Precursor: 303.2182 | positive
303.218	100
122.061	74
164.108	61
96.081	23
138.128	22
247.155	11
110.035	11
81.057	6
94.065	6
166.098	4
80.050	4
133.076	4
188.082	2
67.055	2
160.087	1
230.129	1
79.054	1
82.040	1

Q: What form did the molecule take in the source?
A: [M+H]+
Q: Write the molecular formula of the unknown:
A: C17H26N4O
Q: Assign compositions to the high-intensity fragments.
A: 164.108 C10H14NO+; 122.061 C7H8NO+; 96.081 C6H10N+
Q: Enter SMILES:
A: Cc1cc(C(=O)Nc2cnn(CC(C)C)c2)c(C)n1C(C)C
Q: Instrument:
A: Bruker timsTOF Pro 2
Q: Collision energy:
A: 20/40/60 eV combined
Q: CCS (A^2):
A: 185.9
